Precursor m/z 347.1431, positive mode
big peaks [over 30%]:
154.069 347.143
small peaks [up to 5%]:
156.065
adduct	[M+H]+
formula	C18H22N2O3S
smiles	CC(C)c1nc(C(C)NC(=O)CCc2ccc(C(=O)O)cc2)cs1
instrument	Bruker timsTOF Pro 2
collision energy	20 eV
ccs	174.5
